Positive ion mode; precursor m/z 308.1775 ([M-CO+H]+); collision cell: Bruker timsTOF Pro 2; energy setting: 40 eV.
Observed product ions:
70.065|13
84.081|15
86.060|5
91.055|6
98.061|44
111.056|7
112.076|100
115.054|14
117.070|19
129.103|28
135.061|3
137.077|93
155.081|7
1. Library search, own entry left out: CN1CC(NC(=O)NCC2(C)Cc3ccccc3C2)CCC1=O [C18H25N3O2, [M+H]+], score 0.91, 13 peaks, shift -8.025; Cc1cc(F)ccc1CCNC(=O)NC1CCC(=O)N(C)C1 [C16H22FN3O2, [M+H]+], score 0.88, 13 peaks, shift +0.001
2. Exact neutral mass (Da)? 335.1645
3. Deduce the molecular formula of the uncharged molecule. C17H22FN3O3
4. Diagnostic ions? 84.081 = tetrahydropyridinium (piperidine type)
5. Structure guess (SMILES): C1C2NC(=O)N(C(C)C)C2CCN1C(=O)c1cc(F)ccc1OC
